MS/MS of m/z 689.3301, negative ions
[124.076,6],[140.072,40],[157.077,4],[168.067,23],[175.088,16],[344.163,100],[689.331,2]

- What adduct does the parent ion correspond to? [2M-H]-
- Which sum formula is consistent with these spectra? C18H23N3O4
- Assign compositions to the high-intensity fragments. 344.163 C18H22N3O4-; 175.088 C10H11N2O-; 168.067 C8H10NO3-; 140.072 C7H10NO2-; 124.076 C7H10NO-
- Which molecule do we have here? 1-[2-(2,2-dimethyl-3-oxo-1,2,3,4-tetrahydroquinoxalin-1-yl)-2-oxoethyl]piperidine-3-carboxylic acid
- Elucidated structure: CC1(C)C(=O)Nc2ccccc2N1C(=O)CN1CCCC(C(=O)O)C1
- Instrument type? Bruker timsTOF Pro 2
- Which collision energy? stepped 20/40/60 eV
- CCS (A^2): 249.5
